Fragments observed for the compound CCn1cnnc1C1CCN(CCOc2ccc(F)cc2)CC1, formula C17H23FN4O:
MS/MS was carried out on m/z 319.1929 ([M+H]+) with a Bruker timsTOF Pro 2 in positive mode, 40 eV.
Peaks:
82.066	4
83.073	2
96.056	6
98.072	3
108.082	14
110.097	28
111.080	13
124.088	100
136.088	10
138.103	10
139.056	2
164.119	20
165.118	4
181.145	2
207.160	4
220.114	85
319.192	12
